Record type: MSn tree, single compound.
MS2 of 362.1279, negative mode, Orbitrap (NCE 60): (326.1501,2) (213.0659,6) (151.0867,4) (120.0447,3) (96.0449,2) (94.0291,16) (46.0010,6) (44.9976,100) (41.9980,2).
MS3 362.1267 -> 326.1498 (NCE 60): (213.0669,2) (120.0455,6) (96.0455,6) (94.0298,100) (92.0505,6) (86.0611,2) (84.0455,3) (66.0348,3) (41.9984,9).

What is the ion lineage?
C18H21ClN3O3- -(ClH)-> C18H20N3O3-
{"adduct": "[M+Cl]-", "formula": "C18H21N3O3", "name": "1-[2-(MORPHOLIN-4-YL)ETHYL]-6-OXO-N-PHENYL-1,6-DIHYDROPYRIDINE-3-CARBOXAMIDE", "smiles": "c1cccc(NC(=O)c2ccc(=O)n(CCN3CCOCC3)c2)c1"}
